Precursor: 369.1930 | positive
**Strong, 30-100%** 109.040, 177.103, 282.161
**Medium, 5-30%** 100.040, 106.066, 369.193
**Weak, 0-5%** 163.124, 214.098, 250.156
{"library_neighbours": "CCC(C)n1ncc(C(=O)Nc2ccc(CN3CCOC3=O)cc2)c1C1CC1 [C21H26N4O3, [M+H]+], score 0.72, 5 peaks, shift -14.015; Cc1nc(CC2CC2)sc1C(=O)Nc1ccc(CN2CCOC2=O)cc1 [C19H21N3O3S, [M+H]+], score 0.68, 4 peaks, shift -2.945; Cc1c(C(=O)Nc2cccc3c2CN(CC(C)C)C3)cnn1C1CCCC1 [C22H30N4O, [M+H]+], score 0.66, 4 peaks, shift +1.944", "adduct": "[M+H]+", "candidate_formulas": "C20H24N4O3 (+2.4 ppm), C18H26F2N4S (+3.0 ppm), C15H30F2N4S2 (-6.2 ppm), C13H21FN10O2 (+6.6 ppm), C13H29FN6OS2 (+7.9 ppm); 58 CHNOPSFCl formulas within 10 ppm", "formula": "C20H24N4O3", "fragments": "282.161 C17H20N3O+; 177.103 C10H13N2O+; 109.040 C5H5N2O+; 106.066 C7H8N+; 100.040 C4H6NO2+", "smiles": "O1CCN(Cc2ccc(NC(=O)c3cnn(C4CCCC4)c3C)cc2)C1=O", "instrument": "Bruker timsTOF Pro 2", "collision_energy": "20/40/60 eV combined", "ccs": "184.4"}
